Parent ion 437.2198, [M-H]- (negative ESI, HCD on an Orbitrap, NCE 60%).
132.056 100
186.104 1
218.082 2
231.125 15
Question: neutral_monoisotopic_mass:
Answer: 438.2267
Question: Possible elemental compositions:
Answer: C24H30N4O4 (+0.8 ppm), C22H38ClF2O2P (+1.1 ppm), C21H37ClF2N2OS (-2.8 ppm), C20H38O8S (-3.8 ppm), C17H32F6N4S (+4.3 ppm); 60 CHNOPSFCl formulas within 5 ppm
Question: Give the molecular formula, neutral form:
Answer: C24H30N4O4
Question: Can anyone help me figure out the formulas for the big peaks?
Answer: 231.125 C12H15N4O-; 132.056 C7H6N3-
Question: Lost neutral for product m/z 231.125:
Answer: C12H14O3
Question: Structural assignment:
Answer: C(=O)(Nc1nc2ccccc2[nH]1)C(CCC)NC(=O)Cc1ccc(OCC)c(OCC)c1
Question: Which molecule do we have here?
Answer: N-(1H-1,3-BENZODIAZOL-2-YL)-2-[2-(3,4-DIETHOXYPHENYL)ACETAMIDO]PENTANAMIDE
